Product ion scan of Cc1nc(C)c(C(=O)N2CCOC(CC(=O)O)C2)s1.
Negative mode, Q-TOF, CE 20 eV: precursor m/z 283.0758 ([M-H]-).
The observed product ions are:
112.0224:695[C5H6NS-] 156.0123:999 182.0619:95 199.0546:73[C8H11N2O2S-] 283.0739:261[C12H15N2O4S-]
